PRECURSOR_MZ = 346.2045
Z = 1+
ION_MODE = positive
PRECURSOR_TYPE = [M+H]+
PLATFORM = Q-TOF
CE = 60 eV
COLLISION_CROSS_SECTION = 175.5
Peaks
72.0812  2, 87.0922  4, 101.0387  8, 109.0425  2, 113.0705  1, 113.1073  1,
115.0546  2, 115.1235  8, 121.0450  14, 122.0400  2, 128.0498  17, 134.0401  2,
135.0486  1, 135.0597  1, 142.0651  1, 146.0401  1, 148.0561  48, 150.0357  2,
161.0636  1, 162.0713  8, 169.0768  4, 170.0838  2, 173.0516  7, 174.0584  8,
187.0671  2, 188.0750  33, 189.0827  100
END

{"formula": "C18H24FN5O", "smiles": "CN1CCCN(C(=O)NC(c2ccccc2F)c2nccn2C)CC1"}
